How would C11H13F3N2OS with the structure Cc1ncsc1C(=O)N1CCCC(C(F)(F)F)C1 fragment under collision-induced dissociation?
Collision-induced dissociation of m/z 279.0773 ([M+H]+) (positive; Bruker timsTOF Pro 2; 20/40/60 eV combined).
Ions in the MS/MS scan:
70.9951[8];
77.0200[10] (C3H3F2+);
97.0451[16] (C6H6F+);
98.0062[6] (C4H4NS+);
117.0513[10] (C6H7F2+);
126.0011[21] (C5H4NOS+);
154.0839[5] (C6H11F3N+);
279.0782[100] (C11H14F3N2OS+)
